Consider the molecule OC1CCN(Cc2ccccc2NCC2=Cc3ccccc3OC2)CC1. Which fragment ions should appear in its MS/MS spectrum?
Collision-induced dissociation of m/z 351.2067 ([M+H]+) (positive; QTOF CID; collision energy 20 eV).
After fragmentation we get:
Strong, above 30% of base peak: 145.065, 250.123 | Medium, 5-30%: 144.081 | Weak, below 5%: 351.207
CCS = 181.0
